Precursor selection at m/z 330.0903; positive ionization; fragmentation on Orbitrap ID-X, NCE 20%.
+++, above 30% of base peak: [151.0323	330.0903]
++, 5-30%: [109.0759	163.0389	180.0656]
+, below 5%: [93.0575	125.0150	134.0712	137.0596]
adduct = [M+H]+
formula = C16H15N3O3S
smiles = O=C(NC(=S)NCc1cccnc1)c1ccc2c(c1)OCCO2
